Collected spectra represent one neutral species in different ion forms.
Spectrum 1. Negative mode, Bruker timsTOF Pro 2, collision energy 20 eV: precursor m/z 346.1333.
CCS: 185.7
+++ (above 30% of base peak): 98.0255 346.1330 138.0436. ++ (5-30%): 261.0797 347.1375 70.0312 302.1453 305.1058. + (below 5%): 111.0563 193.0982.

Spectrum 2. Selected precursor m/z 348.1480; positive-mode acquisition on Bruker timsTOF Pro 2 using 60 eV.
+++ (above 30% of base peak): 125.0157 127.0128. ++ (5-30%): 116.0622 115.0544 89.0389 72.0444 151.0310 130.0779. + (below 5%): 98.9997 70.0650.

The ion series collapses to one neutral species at 347.1406 from 346.1333 as [M-H]-; 347.1407 from 348.1480 as [M+H]+.
1. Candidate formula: C18H22ClN3O2
2. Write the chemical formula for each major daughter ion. from the [M-H]- precursor, 305.1058 C16H18ClN2O2-, 302.1453 C17H21ClN3-, 193.0982 C10H13N2O2-, 111.0563 C5H7N2O-, 70.0312 C3H4NO-
3. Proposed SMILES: Cc1noc(C)c1NC(=O)N1CCCCCC1c1ccc(Cl)cc1
